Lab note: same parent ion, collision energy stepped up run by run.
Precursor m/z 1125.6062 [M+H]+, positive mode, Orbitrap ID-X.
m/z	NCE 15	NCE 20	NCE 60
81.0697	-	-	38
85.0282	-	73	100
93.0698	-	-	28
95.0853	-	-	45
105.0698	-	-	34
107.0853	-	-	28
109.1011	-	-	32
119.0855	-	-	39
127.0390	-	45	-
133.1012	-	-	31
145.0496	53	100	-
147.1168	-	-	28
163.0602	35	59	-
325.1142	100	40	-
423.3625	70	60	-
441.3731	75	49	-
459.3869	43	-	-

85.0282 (C4H5O2+) becomes the base peak at high energy, while 325.1142 (C12H21O10+) holds that role at low energy.
Fragment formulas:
325.1142 C12H21O10+, 163.0602 C6H11O5+, 145.0496 C6H9O4+, 127.0390 C6H7O3+, 85.0282 C4H5O2+
Neutral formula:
C54H92O24
npclassifier:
Terpenoids / Triterpenoids
Candidate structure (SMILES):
CC(CCC(OC1OC(CO)C(O)C(O)C1OC1OC(CO)C(O)C(O)C1O)C(C)(C)O)C1CCC2(C)C3CC=C4C(CCC(OC5OC(COC6OC(CO)C(O)C(O)C6O)C(O)C(O)C5O)C4(C)C)C3(C)C(O)CC12C
Identified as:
Mogroside IV
What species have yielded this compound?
Siraitia grosvenorii, Siraitia siamensis
